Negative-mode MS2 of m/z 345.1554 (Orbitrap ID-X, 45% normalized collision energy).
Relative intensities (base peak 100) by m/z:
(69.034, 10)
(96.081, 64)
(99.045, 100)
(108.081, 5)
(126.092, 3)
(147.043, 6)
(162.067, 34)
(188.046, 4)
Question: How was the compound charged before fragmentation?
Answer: [M-H]-
Question: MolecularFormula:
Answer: C17H22N4O4
Question: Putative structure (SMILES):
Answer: Cn1nc(-c2ccco2)cc1NC(=O)N1CCOC2(CCCOC2)C1
